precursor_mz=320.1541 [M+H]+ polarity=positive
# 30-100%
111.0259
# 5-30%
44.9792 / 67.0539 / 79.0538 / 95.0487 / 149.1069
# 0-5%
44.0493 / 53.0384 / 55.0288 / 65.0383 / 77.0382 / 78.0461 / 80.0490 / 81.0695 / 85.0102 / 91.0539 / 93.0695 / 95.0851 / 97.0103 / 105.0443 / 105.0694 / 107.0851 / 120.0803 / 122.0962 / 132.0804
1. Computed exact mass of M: 319.1467
2. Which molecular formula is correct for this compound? C15H21N5OS
3. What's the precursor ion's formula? C15H22N5OS+
4. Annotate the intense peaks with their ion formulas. 111.0259 C6H7S+, 95.0487 C6H7O+, 67.0539 C5H7+
5. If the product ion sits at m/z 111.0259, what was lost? C9H15N5O
6. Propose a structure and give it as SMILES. OC1CCC2CN(c3nnnn3CCc3cccs3)CC2C1
7. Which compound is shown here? rac-(3aR,5R,7aS)-2-{1-[2-(thiophen-2-yl)ethyl]-1H-1,2,3,4-tetrazol-5-yl}-octahydro-1H-isoindol-5-ol
8. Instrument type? Orbitrap ID-X
9. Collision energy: 60% (normalized)
